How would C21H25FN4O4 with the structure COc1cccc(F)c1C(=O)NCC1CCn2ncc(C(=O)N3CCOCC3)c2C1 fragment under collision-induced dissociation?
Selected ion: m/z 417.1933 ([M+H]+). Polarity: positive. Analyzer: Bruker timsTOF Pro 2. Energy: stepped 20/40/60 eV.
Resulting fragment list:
138.012:3, 153.035:27, 161.072:27, 179.083:5, 286.135:2, 296.084:3, 297.091:3, 312.115:41, 330.126:100, 348.136:3, 417.194:33
CCS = 195.9
